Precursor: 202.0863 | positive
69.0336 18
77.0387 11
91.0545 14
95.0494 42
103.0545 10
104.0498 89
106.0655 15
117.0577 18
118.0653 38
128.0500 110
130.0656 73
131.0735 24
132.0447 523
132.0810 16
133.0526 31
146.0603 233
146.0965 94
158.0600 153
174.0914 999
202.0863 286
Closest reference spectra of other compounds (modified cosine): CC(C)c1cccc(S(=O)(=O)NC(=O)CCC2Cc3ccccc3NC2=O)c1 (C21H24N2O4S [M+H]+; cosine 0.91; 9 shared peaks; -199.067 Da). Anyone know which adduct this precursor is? [M+H-H2O]+. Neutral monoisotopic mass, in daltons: 219.0895. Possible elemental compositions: C12H13NO3 (+0.2 ppm), C10H15F2NS (+1.2 ppm), C7H14ClN5O (+4.1 ppm), C6H14N5O2P (+4.9 ppm). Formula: C12H13NO3. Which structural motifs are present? carboxylic acid, lactam, benzene ring. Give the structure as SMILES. O=C(O)CCC1Cc2ccccc2NC1=O. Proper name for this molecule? 3-(2-oxo-1,2,3,4-tetrahydroquinolin-3-yl)propanoic acid. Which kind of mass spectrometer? Orbitrap ID-X. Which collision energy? stepped or merged NCE 20/30/60.
